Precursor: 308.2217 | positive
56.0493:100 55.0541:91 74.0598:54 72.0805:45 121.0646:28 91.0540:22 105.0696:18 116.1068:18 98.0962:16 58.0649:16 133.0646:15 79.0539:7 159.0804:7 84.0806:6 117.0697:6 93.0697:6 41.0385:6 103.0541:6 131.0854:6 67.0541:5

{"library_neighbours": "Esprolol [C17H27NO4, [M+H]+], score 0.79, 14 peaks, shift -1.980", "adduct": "[M+H]+", "neutral_mass": "307.2147", "candidate_formulas": "C16H31F2NS (-0.3 ppm), C18H29NO3 (-1.0 ppm), C13H30ClN5O (+1.7 ppm), C15H30FNO4 (-4.8 ppm); 7 CHNOPSFCl formulas within 5 ppm", "formula": "C18H29NO3", "fragments": "74.0598 C3H8NO+; 56.0493 C3H6N+; 55.0541 C4H7+", "diagnostic_ions": "91.0540 = benzyl/tropylium", "class": "Tyrosols and derivatives", "groups": "alcohol, secondary amine, benzene ring", "smiles": "CC(C)NCC(O)COc1ccc(CCOCC2CC2)cc1", "name": "Levobetaxolol", "instrument": "Orbitrap ID-X", "collision_energy": "NCE 60"}
